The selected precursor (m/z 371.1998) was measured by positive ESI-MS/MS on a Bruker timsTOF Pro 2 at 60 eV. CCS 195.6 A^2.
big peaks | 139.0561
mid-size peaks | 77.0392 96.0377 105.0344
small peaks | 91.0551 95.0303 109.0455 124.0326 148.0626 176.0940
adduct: [M+H]+
formula: C19H23FN6O
diagnostic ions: 109.0455 = fluorobenzyl
rdbe: 11
smiles: CCn1cnc2c(N3CCN(Cc4ccc(OC)c(F)c4)CC3)ncnc21
name: 9-ethyl-6-{4-[(3-fluoro-4-methoxyphenyl)methyl]piperazin-1-yl}-9H-purine
